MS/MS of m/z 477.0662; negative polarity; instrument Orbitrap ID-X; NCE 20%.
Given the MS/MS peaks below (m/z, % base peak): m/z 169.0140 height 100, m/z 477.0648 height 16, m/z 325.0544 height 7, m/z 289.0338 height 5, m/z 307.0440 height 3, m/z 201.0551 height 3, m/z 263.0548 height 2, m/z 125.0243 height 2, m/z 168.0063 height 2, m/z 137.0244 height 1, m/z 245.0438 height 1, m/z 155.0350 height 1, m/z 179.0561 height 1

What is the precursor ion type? [M-H]-
What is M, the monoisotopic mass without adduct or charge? 478.0747
m/z 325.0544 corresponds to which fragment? C14H13O9-
What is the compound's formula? C21H18O13
Anyone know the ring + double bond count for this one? 13
Into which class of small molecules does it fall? Benzoic acids and derivatives
Substructures: carboxylic acid, ester, phenol, alcohol, benzene ring
Resolved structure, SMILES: O=C(O)C1=CC(O)C(OC(=O)c2cc(O)c(O)c(O)c2)C(OC(=O)c2cc(O)c(O)c(O)c2)C1
What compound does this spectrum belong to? 3,4-Di-o-galloylshikimicacid
